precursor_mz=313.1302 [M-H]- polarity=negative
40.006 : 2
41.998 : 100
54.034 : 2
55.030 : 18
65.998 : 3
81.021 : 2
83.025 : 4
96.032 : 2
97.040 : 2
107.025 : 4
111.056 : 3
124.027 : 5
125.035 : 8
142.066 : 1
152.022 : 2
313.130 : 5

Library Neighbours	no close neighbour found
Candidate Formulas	C16H18N4O3 (-1.3 ppm), C9H18N10OS (-3.5 ppm), C13H19FN4O4 (-5.0 ppm); 22 CHNOPSFCl formulas within 5 ppm
Formula	C16H18N4O3
Smiles	Cn1c(=O)[nH]cc(C(=O)N2CC(N)C(c3ccccc3)C2)c1=O
Instrument	Orbitrap ID-X
Collision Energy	NCE 60
